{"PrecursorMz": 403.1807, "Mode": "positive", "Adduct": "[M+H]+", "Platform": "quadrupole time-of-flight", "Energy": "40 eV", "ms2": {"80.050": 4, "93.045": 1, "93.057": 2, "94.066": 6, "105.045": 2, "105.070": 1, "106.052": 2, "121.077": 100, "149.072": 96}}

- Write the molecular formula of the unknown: C20H26N4O3S
- Resolved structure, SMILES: Cc1ccc(C)c(S(=O)(=O)N2CCN(C(=O)c3cnn(C)c3C3CC3)CC2)c1
